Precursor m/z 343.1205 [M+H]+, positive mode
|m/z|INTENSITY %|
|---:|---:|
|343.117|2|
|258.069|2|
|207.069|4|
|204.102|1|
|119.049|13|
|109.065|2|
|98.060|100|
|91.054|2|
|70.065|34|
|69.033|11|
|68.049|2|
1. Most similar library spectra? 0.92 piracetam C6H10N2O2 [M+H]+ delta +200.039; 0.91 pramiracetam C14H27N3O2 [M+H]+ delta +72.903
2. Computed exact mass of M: 342.1135
3. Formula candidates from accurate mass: C14H24F2O3S2 (-0.8 ppm), C19H19ClN2O2 (-0.8 ppm), C13H20F2O8 (+1.8 ppm), C15H17F3N4S (+1.8 ppm), C13H14N10S (+2.5 ppm); 36 CHNOPSFCl formulas within 5 ppm
4. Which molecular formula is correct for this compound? C19H19ClN2O2
5. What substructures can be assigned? amide; lactam; benzene ring; aryl chloride
6. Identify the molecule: N-(3-chlorophenyl)-3-methyl-N-[(2-oxopyrrolidin-1-yl)methyl]benzamide
7. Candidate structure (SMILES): Cc1cccc(C(=O)N(CN2CCCC2=O)c2cccc(Cl)c2)c1
8. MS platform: Orbitrap ID-X
9. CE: merged NCE 15/20/60
